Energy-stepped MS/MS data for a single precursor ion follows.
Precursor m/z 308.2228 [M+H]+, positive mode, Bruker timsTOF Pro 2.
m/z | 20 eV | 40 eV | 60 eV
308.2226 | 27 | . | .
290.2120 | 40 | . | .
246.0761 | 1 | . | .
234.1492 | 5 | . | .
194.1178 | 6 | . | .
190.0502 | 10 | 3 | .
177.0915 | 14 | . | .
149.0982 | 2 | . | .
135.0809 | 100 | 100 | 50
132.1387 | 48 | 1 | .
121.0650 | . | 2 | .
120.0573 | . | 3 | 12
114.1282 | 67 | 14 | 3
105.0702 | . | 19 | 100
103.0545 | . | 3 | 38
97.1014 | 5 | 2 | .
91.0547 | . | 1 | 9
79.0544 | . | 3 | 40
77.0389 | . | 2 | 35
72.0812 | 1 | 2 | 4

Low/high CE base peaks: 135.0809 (C9H11O+) / 105.0702 (C8H9+).
FRAGMENTS: 290.2120 C18H28NO2+; 177.0915 C11H13O2+; 135.0809 C9H11O+; 132.1387 C7H18NO+; 120.0573 C8H8O+; 114.1282 C7H16N+; 105.0702 C8H9+; 103.0545 C8H7+
FORMULA: C18H29NO3
SMILES: CCC(NC(=O)CC(C)c1ccccc1OC)C(O)C(C)C
